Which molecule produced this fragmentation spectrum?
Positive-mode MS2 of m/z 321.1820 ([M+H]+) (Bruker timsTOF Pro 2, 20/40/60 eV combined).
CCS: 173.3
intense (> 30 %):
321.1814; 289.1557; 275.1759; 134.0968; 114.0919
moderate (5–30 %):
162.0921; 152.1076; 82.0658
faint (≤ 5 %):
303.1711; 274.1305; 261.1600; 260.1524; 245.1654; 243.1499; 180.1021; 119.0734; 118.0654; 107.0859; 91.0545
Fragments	289.1557 C16H21N2O3+, 275.1759 C16H23N2O2+, 162.0921 C10H12NO+, 134.0968 C9H12N+, 114.0919 C6H12NO+, 91.0545 C7H7+, 82.0658 C5H8N+
Formula	C17H24N2O4
Groups	carboxylic acid; amide; methoxy; pyridine; pyrrolidine
Smiles	COCC1(C(=O)O)CCCN1C(=O)c1ccc(C(C)(C)C)cn1
